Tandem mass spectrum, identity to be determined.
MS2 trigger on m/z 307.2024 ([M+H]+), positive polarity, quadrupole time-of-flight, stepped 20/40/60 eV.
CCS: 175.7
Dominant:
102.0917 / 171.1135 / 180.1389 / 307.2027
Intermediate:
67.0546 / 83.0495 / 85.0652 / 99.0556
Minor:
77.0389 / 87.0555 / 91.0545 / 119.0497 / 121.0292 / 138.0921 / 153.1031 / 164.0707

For [M+H]+ the neutral molecule weighs 307.2024 - 1.0073 = 306.1951.
For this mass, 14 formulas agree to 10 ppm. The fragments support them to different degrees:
C17H26N2O3 +2.6 ppm, 100%
C11H27N6O2P +5.9 ppm, 96%
C10H23FN8O2 +7.6 ppm, 94%
C12H24F2N6O -9.3 ppm, 73%
Best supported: C17H26N2O3, mass error +2.6 ppm, RDBE 6.
So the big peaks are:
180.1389 C11H18NO+, loss of C6H9NO2
171.1135 C8H15N2O2+, loss of C9H12O
164.0707 C9H10NO2+, loss of C8H17NO
153.1031 C8H13N2O+, loss of C9H14O2
102.0917 C5H12NO+, loss of C12H15NO2
99.0556 C4H7N2O+, loss of C13H20O2
85.0652 C5H9O+, loss of C12H18N2O2
83.0495 C5H7O+, loss of C12H20N2O2
67.0546 C5H7+, loss of C12H20N2O3
On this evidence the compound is 3-[(oxolan-3-yl)methyl]-1-{2-[2-(propan-2-yl)phenoxy]ethyl}urea (C17H26N2O3), SMILES CC(C)c1ccccc1OCCNC(=O)NCC1CCOC1.
